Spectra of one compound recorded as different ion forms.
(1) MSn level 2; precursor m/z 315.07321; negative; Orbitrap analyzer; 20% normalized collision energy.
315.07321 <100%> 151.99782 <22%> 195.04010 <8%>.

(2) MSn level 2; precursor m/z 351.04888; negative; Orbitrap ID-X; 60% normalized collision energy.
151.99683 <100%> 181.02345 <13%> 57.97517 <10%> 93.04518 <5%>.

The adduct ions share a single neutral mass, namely 316.0805 from 315.07321 as [M-H]-; 316.0795 from 351.04888 as [M+Cl]-.
Q: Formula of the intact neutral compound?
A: C15H13FN4OS
Q: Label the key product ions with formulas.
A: from the [M-H]- precursor, 195.04010 C9H8FN2S-, 151.99782 C7H3FNS-
Q: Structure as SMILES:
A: CN(CC(=O)Nc1cccnc1)c1nc2c(F)cccc2s1
